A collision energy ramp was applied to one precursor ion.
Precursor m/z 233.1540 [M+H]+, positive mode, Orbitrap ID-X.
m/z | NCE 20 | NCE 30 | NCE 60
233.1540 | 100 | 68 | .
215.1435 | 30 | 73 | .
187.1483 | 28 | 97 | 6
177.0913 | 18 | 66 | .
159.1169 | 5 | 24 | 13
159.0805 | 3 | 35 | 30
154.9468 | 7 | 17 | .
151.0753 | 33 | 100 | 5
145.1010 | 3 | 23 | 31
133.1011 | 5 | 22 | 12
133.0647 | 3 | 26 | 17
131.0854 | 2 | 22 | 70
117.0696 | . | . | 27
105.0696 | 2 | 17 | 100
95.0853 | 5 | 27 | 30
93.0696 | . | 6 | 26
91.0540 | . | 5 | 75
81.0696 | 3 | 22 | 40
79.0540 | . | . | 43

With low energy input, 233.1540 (C15H21O2+) is the prominent product ion; with high energy input, 105.0696 (C8H9+) is.
fragments	215.1435 C15H19O+; 187.1483 C14H19+; 177.0913 C11H13O2+; 159.1169 C12H15+; 159.0805 C11H11O+; 151.0753 C9H11O2+; 145.1010 C11H13+; 133.1011 C10H13+
formula	C15H20O2
smiles	C=C1CCCC2(C)CC3OC(=O)C(C)=C3CC12
name	Atractylenolide II
main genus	Atractylodes
